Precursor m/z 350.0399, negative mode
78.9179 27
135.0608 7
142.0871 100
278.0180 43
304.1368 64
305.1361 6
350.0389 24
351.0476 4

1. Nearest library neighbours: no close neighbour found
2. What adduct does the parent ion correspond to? [M-H]-
3. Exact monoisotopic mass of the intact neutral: 351.0470
4. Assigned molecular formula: C16H18BrNO3
5. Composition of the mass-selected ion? C16H17BrNO3-
6. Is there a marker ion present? 78.9179 = bromide
7. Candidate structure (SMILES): O=C(O)CCN(Cc1cccc(Br)c1)C(=O)C1CC12CC2
8. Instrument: Bruker timsTOF Pro 2
9. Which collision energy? stepped 20/40/60 eV
10. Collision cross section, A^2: 187.5
